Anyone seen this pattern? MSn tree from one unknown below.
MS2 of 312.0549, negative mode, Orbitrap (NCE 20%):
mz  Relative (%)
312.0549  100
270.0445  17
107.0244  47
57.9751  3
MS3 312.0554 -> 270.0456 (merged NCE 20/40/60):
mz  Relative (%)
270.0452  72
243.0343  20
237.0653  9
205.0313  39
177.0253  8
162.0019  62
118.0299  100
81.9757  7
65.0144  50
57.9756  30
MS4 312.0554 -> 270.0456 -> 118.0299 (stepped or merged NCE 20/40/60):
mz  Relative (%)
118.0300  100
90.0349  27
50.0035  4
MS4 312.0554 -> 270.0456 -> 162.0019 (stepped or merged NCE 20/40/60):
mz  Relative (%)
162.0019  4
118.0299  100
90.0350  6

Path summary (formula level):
C14H10N5O2S- -(C2H2O)-> C12H8N5OS-
Q: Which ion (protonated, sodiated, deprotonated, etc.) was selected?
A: [M-H]-
Q: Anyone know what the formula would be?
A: C14H11N5O2S
Q: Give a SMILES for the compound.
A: COc1ccc(-c2nnc3sc(-c4cnoc4C)nn23)cc1
